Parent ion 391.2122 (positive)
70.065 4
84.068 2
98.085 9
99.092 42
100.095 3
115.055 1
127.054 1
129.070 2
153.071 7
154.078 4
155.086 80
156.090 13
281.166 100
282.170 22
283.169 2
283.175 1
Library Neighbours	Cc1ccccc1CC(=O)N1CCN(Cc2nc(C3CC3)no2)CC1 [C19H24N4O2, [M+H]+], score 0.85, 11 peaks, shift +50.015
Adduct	[M+H]+
Formula	C23H26N4O2
Smiles	CC(C(=O)N1CCN(C)C(c2nc(C3CC3)no2)C1)c1ccc2ccccc2c1
Instrument	Bruker timsTOF Pro 2
Collision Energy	20/40/60 eV combined
Ccs	197.5
